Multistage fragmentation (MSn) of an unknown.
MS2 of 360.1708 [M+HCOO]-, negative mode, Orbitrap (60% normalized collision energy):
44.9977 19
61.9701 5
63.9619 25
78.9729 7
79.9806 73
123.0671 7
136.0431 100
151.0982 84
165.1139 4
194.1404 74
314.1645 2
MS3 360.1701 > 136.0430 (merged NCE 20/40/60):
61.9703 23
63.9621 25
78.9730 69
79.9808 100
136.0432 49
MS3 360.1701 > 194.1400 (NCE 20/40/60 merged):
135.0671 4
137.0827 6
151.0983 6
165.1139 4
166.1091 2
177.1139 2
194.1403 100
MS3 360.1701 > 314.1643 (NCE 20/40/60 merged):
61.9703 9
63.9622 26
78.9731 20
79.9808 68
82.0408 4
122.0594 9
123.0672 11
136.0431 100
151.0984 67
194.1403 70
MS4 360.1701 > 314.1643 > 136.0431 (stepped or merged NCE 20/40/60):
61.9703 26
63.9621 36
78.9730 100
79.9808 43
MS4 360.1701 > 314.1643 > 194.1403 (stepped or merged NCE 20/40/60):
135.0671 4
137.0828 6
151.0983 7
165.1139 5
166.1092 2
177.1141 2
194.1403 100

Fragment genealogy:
C14H26N5O4S- -(C10H16N4O2)-> C4H10NO2S-
C14H26N5O4S- -(CH2O2)-> C13H24N5O2S- -(C9H14N4)-> C4H10NO2S-
C14H26N5O4S- -(CH2O2)-> C13H24N5O2S- -(C4H8O2S)-> C9H16N5-
Q: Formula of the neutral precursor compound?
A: C13H25N5O2S
Q: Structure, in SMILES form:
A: CCCCS(=O)(=O)NCCNc1cc(NCC)nc(C)n1
